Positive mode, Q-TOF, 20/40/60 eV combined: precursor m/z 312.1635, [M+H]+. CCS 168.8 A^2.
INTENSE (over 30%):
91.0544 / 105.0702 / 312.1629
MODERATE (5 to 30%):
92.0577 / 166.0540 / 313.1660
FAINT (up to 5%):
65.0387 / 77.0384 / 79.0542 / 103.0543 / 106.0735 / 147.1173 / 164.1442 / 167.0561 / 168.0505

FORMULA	C16H25NO3S
SMILES	CCCS(=O)(=O)CC(=O)NCC(C)(C)Cc1ccccc1
